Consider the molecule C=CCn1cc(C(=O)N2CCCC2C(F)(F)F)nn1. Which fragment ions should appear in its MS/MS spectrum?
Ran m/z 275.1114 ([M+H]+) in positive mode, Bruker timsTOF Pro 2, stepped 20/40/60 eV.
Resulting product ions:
strong (>30%): 80.0492 [C5H6N+] 82.0649 [C5H8N+] 108.0445 110.0604 136.0511 [C6H6N3O+] 247.1058
medium (5-30%): 77.0192 [C3H3F2+] 103.0355 [C5H5F2+] 123.0419 [C5H6F3+] 138.0528 [C5H7F3N+] 152.0687 164.0686 166.0477 [C6H7F3NO+] 192.0632 205.0952 275.1114 [C11H14F3N4O+]
